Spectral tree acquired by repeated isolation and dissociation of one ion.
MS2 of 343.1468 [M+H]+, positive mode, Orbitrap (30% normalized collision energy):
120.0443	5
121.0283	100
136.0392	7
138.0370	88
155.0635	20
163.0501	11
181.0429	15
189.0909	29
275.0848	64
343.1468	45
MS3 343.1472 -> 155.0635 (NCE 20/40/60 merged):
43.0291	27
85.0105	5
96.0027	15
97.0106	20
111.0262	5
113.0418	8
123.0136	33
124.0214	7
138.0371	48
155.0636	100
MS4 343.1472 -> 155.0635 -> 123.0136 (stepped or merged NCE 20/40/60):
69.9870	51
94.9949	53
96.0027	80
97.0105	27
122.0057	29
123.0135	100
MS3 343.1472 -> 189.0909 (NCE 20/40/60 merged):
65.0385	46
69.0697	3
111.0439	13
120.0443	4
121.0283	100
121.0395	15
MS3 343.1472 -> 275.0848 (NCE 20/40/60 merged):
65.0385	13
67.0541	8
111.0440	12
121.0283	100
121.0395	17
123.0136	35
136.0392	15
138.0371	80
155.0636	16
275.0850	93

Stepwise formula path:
C19H23N2O2S+ -(C12H12O2)-> C7H11N2S+ -(CH6N)-> C6H5NS+
C19H23N2O2S+ -(C7H10N2S)-> C12H13O2+
C19H23N2O2S+ -(C5H8)-> C14H15N2O2S+
1. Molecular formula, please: C19H22N2O2S
2. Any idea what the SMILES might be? CCc1ccc(C=NNC(=O)c2ccc(OC3CCCC3)cc2)s1
